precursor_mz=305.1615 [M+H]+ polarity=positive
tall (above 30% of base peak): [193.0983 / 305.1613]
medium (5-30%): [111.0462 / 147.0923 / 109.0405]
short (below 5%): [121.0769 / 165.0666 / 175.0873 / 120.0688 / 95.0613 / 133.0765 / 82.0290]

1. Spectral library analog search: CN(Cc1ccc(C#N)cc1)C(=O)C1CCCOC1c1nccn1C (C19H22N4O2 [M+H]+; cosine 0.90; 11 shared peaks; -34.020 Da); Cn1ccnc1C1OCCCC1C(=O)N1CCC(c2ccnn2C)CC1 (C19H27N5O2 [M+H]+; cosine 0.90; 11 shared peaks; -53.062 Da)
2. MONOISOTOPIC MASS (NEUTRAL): 304.1535
3. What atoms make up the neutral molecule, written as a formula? C15H20N4O3
4. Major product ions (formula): 193.0983 C10H13N2O2+; 147.0923 C9H11N2+; 111.0462 C6H7O2+
5. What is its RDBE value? 8
6. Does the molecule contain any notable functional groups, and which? amide; imidazole
7. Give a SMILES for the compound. o1ccc(CN(C)C(=O)C2CCCOC2c2nccn2C)n1
8. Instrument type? Bruker timsTOF Pro 2
9. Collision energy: 20/40/60 eV combined
10. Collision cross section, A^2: 163.5
